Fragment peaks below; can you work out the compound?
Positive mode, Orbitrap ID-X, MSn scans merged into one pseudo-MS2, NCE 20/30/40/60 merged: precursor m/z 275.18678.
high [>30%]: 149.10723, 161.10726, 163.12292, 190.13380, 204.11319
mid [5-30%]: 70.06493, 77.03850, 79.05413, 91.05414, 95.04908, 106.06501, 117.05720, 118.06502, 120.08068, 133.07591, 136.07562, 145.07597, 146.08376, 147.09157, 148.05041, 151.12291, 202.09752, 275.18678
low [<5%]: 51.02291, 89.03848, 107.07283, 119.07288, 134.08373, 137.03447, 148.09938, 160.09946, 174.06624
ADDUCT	[M+H]+
NEUTRAL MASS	274.1794
FRAGMENTS	204.11319 C11H14N3O+; 190.13380 C11H16N3+; 163.12292 C10H15N2+; 161.10726 C10H13N2+; 149.10723 C9H13N2+; 146.08376 C9H10N2+; 145.07597 C9H9N2+; 133.07591 C8H9N2+
FORMULA	C15H22N4O
RDBE	7
GROUPS	amide, tertiary amine, pyridine
SMILES	C=CCNC(=O)CN1CCc2ccnc(N(C)C)c2C1
